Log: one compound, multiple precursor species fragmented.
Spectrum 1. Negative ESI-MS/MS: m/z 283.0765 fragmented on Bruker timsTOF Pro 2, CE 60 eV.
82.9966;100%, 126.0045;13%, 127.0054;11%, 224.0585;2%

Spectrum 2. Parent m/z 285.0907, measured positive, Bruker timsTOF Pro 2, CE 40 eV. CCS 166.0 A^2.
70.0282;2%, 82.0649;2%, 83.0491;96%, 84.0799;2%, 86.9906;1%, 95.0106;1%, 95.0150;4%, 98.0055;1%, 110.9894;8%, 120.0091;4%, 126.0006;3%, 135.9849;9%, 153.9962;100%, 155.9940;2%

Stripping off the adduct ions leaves 284.0838 from 283.0765 as [M-H]-; 284.0834 from 285.0907 as [M+H]+.
Provide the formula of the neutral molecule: C12H16N2O4S
Interpreted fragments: from the [M-H]- precursor, 82.9966 C4H3S-
Enter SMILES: COC1(CNC(=O)c2cc(C(N)=O)cs2)CCOC1
